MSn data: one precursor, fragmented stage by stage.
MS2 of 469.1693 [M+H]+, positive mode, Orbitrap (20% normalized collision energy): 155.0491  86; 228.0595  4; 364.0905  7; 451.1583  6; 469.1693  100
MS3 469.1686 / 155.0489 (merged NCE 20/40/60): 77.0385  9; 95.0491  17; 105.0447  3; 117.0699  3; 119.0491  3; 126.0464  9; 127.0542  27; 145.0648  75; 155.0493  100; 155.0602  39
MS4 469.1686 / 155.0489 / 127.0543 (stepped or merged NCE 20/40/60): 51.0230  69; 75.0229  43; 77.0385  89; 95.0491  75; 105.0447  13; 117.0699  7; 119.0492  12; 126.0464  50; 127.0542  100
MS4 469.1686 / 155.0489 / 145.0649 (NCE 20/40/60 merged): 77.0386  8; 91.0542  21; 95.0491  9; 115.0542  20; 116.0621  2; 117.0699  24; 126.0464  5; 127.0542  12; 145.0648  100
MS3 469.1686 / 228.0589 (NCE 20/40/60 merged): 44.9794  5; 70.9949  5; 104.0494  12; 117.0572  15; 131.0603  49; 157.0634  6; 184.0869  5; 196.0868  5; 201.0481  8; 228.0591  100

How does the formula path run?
C27H25N4O2S+, minus C16H18N4OS gives C11H7O+, minus CO gives C10H7+
C27H25N4O2S+, minus C15H15NO2 gives C12H10N3S+
Best-fit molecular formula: C27H24N4O2S. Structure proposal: O=C(Nc1ccccc1-c1cn2c(CN3CCC(O)C3)csc2n1)c1ccc2ccccc2c1.
